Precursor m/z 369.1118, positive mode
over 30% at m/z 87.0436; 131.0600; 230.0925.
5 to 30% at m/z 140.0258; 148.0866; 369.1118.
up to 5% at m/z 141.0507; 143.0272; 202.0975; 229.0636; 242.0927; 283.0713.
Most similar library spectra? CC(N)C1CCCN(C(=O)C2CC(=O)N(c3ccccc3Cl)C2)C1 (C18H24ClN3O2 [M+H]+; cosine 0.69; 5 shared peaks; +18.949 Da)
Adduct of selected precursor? [M+H]+
Formulas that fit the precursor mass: C19H17ClN4O2 (+1.4 ppm), C18H17N4O3P (+1.9 ppm), C17H18F6S (+3.2 ppm), C10H23Cl2FN4O5 (+4.3 ppm), C14H17ClF4N4O (+4.9 ppm); 71 CHNOPSFCl formulas within 5 ppm
Neutral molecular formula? C19H17ClN4O2
Major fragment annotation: 242.0927 C13H12N3O2+; 230.0925 C12H12N3O2+; 148.0866 C8H10N3+; 140.0258 C7H7ClN+; 131.0600 C8H7N2+
Predicted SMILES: O=C(NCc1nc2ccccc2[nH]1)C1CC(=O)N(c2ccc(Cl)cc2)C1
Which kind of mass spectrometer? Orbitrap ID-X
CE: 30% (normalized)
